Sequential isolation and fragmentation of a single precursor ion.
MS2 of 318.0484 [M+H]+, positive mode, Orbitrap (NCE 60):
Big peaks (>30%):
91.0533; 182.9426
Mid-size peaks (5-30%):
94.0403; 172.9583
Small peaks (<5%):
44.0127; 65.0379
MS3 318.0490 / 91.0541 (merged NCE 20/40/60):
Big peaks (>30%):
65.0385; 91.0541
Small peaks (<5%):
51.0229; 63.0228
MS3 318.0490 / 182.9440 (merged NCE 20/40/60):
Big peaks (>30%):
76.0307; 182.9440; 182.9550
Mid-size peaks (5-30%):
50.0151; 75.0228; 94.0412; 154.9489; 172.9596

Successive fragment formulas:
C16H17BrNO+, minus C9H10BrNO gives C7H7+
C16H17BrNO+, minus C9H13N gives C7H4BrO+
Formula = C16H16BrNO
Smiles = O=C(NCCCc1ccccc1)c1ccccc1Br
